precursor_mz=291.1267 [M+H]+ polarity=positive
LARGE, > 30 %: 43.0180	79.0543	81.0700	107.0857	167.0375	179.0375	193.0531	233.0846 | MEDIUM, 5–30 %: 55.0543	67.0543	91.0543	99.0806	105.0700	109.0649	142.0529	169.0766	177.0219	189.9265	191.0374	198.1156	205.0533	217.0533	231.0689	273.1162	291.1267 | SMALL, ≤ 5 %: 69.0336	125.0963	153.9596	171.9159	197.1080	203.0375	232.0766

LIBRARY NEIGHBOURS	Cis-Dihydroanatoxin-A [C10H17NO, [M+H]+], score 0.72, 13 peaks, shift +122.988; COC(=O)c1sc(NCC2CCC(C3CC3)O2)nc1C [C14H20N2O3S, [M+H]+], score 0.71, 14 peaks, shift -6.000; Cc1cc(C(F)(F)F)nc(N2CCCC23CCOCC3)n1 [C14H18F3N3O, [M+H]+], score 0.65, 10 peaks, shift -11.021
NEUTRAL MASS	290.1186
CANDIDATE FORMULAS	C13H20ClFN2O2 (-1.1 ppm), C13H22O5S (+2.2 ppm), C16H19ClN2O (+2.9 ppm), C6H17ClF2N8O (+4.2 ppm), C9H21F2N2O4P (-4.4 ppm); 15 CHNOPSFCl formulas within 5 ppm
FORMULA	C16H19ClN2O
FRAGMENTS	233.0846 C13H14ClN2+; 193.0531 C10H10ClN2+; 81.0700 C6H9+; 79.0543 C6H7+; 43.0180 C2H3O+
GROUPS	alcohol; aniline nitrogen; nitrile; benzene ring; piperidine; pyrrolidine; aryl chloride
SMILES	Cc1c(N2C3CCC2CC(C)(O)C3)ccc(C#N)c1Cl
INSTRUMENT	Orbitrap ID-X
COLLISION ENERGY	45% (normalized)
